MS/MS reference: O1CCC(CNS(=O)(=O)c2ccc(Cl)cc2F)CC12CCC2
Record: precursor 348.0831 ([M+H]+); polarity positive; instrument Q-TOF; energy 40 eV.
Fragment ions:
strong (>30%): 192.9524 [C6H3ClFO2S+] 144.9857 95.0861 [C7H11+] 93.0704 [C7H9+] 79.0549
medium (5-30%): 156.9969 [C6H5O3S+] 140.1076 [C8H14NO+] 128.9906 [C6H3ClF+] 121.1015 [C9H13+] 109.1016 [C8H13+] 105.0698 [C8H9+] 91.0550 77.0391 [C6H5+] 67.0549 [C5H7+]
weak (<5%): 81.0703 [C6H9+]
